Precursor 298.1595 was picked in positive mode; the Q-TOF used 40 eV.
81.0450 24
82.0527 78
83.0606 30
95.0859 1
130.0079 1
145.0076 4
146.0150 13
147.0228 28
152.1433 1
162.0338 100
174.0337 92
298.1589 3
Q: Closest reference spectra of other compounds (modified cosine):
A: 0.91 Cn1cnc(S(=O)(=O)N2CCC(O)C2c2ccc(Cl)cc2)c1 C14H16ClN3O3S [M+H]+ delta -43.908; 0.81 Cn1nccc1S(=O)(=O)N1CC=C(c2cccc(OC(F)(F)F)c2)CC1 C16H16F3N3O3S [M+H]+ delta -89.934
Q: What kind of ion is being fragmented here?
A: [M+H]+
Q: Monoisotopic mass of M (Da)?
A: 297.1511
Q: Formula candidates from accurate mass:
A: C9H18F3N7O (-0.9 ppm), C19H20FNO (-2.3 ppm), C12H17F2N7 (+2.9 ppm), C14H23N3O2S (+3.8 ppm), C19H23NS (-9.7 ppm); 23 CHNOPSFCl formulas within 10 ppm
Q: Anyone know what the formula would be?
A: C14H23N3O2S
Q: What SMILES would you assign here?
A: CC(C)C1N(S(=O)(=O)c2cn(C)cn2)CC12CCCC2
Q: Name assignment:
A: 2-[(1-methyl-1H-imidazol-4-yl)sulfonyl]-1-(propan-2-yl)-2-azaspiro[3.4]octane
